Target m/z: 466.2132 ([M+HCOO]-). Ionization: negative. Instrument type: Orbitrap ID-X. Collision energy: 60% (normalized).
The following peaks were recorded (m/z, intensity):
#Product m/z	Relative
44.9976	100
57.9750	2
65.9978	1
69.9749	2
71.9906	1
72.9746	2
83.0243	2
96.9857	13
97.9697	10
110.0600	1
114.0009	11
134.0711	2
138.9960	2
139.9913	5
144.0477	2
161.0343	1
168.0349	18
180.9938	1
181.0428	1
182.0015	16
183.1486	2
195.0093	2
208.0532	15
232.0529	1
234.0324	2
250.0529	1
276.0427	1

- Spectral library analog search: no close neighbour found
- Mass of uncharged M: 421.2148
- Molecular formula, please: C20H31N5O3S
- Identify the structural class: Organic nitrogen compounds > Organonitrogen compounds > N-arylamides
- Can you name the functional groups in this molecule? amide, piperidine, pyrrolidine, thiazole
- Best-matching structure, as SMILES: N(C(C)=O)c1nc(N2CCC(C(=O)NCCCC)CC2)sc1C(=O)N1CCCC1
- What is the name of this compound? N-BUTYL-1-[4-ACETAMIDO-5-(PYRROLIDINE-1-CARBONYL)-1,3-THIAZOL-2-YL]PIPERIDINE-4-CARBOXAMIDE
